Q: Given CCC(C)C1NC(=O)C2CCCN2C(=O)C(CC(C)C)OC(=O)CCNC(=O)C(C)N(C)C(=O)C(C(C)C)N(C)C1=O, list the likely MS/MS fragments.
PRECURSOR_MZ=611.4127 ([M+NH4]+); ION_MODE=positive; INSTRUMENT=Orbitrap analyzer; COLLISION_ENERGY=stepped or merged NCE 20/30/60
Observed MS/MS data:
over 30%:
194.1176 114.0550 58.0649 594.3872 [C30H52N5O7+] 481.3026 453.3078 157.0971
5 to 30%:
70.0649 [C4H8N+]
